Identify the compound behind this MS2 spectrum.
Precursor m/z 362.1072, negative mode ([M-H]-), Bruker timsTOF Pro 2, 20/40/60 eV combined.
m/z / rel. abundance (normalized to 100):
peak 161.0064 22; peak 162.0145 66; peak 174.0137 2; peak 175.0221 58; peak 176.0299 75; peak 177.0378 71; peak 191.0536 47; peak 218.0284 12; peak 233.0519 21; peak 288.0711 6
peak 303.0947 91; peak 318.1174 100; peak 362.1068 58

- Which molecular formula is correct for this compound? C18H21NO5S
- Structure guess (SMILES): COc1ccc2sc(C(=O)N(CC(=O)O)C3CCOCC3)c(C)c2c1
